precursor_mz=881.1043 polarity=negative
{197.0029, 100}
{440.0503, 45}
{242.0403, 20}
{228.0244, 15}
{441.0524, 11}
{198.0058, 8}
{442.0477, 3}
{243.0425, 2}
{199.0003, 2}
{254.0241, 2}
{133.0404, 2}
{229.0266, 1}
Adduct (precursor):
[2M-H]-
Neutral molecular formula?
C19H15N5O4S2
Which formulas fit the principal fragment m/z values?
242.0403 C12H8N3OS-, 228.0244 C11H6N3OS-, 197.0029 C7H5N2O3S-
In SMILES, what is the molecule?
c1ccccc1-c1nsc2c(=O)n(CC(=O)Nc3cccc(S(N)(=O)=O)c3)cnc12
Which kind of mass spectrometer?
Bruker timsTOF Pro 2
Which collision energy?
60 eV
CCS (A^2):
273.3
